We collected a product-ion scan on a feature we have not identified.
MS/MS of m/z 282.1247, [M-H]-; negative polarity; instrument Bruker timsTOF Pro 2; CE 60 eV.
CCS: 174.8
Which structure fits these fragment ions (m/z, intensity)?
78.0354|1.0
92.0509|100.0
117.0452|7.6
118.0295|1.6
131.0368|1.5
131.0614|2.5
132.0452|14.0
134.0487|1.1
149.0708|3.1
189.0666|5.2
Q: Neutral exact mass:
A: 283.1321
Q: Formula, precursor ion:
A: C16H16N3O2-
Q: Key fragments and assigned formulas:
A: 189.0666 C10H9N2O2-, 149.0708 C8H9N2O-, 132.0452 C8H6NO-, 117.0452 C7H5N2-, 92.0509 C6H6N-
Q: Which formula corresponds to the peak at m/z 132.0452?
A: C8H6NO-
Q: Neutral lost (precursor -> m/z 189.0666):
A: C6H7N
Q: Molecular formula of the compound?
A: C16H17N3O2
Q: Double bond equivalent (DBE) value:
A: 10
Q: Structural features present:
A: amide; benzene ring; pyridine
Q: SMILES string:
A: CNC(=O)c1ccc(NC(=O)CCc2cccnc2)cc1
